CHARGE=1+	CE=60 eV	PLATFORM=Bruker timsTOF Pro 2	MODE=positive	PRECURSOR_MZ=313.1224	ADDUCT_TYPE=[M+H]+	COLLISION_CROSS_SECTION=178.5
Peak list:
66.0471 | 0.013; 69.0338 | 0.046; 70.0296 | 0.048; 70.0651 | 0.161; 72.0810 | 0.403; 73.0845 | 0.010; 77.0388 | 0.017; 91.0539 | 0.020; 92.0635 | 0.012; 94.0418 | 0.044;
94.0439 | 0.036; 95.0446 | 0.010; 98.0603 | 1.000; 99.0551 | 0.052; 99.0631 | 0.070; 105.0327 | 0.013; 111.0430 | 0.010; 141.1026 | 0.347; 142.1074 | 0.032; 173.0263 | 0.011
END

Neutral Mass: 312.1144
Diagnostic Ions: 70.0651 = pyrrolinium (proline/pyrrolidine immonium)
Formula: C14H20N2O4S
Rdbe: 6
Smiles: c1cc(S(C)(=O)=O)ccc1OCCNC(=O)N1CCCC1
